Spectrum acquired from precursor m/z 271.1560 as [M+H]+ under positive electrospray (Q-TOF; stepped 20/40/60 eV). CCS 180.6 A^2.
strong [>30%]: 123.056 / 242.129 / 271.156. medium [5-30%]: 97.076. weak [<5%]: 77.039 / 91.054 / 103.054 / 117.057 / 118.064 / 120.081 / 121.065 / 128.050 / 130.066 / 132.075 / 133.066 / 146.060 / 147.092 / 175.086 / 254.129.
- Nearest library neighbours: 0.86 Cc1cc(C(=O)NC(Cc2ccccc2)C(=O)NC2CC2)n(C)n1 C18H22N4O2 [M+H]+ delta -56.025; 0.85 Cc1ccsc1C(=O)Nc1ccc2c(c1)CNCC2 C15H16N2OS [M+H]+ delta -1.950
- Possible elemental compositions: C15H18N4O (+2.5 ppm), C13H23N2O2P (-3.7 ppm), C15H26S2 (+4.2 ppm), C12H24F2O2S (+8.2 ppm), C11H24ClFN2O2 (-8.6 ppm); 15 CHNOPSFCl formulas within 10 ppm
- Formula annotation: C15H18N4O
- Proposed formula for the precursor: C15H19N4O+
- For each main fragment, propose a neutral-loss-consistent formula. 242.129 C14H16N3O+, 123.056 C6H7N2O+, 97.076 C5H9N2+
- Molecular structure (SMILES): Cc1cc(C(=O)Nc2ccc3c(c2)CNCC3)n(C)n1
